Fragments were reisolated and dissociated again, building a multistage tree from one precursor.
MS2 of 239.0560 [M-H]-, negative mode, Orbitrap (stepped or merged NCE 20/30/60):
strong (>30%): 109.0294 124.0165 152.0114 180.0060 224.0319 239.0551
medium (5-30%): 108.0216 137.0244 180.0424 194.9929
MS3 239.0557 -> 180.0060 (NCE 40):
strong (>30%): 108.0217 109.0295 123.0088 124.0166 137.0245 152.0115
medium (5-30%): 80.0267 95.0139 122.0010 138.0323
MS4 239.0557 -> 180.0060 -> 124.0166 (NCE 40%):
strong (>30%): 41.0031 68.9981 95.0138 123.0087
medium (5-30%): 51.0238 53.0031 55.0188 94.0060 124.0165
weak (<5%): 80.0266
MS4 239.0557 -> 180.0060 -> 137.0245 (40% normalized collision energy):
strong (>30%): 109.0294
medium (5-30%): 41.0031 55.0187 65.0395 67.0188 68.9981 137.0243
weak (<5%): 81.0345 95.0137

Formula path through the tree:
C11H11O6- -(C3H7O)-> C8H4O5- -(C2O2)-> C6H4O3-
{"formula": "C11H12O6", "class": "Benzenoids > Benzene and substituted derivatives > Benzoic acids and derivatives", "smiles": "COc1c(O)cc2c(c1O)C(C(C)O)OC2=O"}
